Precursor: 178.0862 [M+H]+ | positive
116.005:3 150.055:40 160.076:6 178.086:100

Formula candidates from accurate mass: C10H11NO2 (-0.3 ppm), C5H12ClN5 (+4.5 ppm)
State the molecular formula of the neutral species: C10H11NO2
Which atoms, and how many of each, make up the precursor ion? C10H12NO2+
Major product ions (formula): 160.076 C10H10NO+; 150.055 C8H8NO2+
Q: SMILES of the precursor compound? c12cccc(C(=O)O)c1CCCN2
MS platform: Orbitrap ID-X
Energy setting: 20% (normalized)
